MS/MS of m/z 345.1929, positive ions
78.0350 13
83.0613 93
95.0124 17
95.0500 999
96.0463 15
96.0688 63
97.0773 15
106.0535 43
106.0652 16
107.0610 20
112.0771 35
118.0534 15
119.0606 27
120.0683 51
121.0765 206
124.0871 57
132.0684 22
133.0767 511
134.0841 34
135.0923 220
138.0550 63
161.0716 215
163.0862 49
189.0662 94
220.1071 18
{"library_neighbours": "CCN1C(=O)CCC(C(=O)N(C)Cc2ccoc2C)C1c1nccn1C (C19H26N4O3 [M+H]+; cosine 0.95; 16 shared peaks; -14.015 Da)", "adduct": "[M+H]+", "neutral_mass": "344.1848", "formula": "C18H24N4O3", "fragments": "189.0662 C10H9N2O2+; 161.0716 C9H9N2O+; 135.0923 C8H11N2+; 133.0767 C8H9N2+; 121.0765 C7H9N2+; 96.0688 C5H8N2+; 95.0500 C6H7O+; 83.0613 C4H7N2+", "groups": "amide; lactam; furan; imidazole", "smiles": "Cc1occc1CN(C)C(=O)C1CCC(=O)N(C)C1c1nccn1C", "instrument": "Bruker timsTOF Pro 2", "collision_energy": "60 eV", "ccs": "176.3"}
